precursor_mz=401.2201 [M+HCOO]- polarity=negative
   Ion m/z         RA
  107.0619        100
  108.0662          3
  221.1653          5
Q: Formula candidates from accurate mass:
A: C14H34Cl2N6 (-0.9 ppm), C20H28N4O2 (+1.9 ppm), C12H32N6O4S (+3.7 ppm); 36 CHNOPSFCl formulas within 10 ppm
Q: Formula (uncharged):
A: C20H28N4O2
Q: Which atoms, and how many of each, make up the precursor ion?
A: C21H29N4O4-
Q: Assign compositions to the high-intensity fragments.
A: 221.1653 C13H21N2O-, 107.0619 C6H7N2-
Q: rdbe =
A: 9
Q: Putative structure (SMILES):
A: CC(=O)NC1(CNC(=O)Nc2ccnc(C)c2)C2CC3CC(C2)CC1C3
Q: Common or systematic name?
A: N-[2-({[(2-methylpyridin-4-yl)carbamoyl]amino}methyl)adamantan-2-yl]acetamide
Q: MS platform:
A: Bruker timsTOF Pro 2
Q: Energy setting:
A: 60 eV
Q: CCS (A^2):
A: 199.5
